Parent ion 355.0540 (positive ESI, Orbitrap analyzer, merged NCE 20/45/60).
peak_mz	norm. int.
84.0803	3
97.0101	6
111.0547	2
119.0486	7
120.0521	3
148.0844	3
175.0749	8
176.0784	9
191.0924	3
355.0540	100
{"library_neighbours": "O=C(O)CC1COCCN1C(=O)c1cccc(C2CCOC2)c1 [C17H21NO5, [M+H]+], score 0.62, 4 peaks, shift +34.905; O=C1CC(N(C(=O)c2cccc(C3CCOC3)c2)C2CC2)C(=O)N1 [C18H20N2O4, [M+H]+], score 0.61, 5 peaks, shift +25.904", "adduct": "[M+Na]+", "candidate_formulas": "C16H16N2O2S2 (-1.6 ppm), C15H16Cl2F2N2 (-3.3 ppm), C12H19ClF2O4S (-3.9 ppm), C13H17O8P (-4.0 ppm), C10H22Cl2N4S2 (-4.6 ppm); 49 CHNOPSFCl formulas within 5 ppm", "formula": "C16H16N2O2S2", "precursor_ion": "C16H16N2NaO2S2+", "groups": "amide; pyridine; thiophene", "smiles": "CCn1ccc2sc(C)c(C(=O)NCc3cccs3)c2c1=O", "name": "5-ETHYL-2-METHYL-4-OXO-N-[(THIOPHEN-2-YL)METHYL]-4H,5H-THIENO[3,2-C]PYRIDINE-3-CARBOXAMIDE"}
